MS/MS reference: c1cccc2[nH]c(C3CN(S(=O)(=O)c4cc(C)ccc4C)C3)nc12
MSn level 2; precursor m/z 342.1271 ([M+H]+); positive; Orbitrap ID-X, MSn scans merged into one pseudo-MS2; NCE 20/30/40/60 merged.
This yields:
+++ (over 30%) at m/z 65.0384,92.0493,145.0757,342.1265.
+ (up to 5%) at m/z 119.0602.
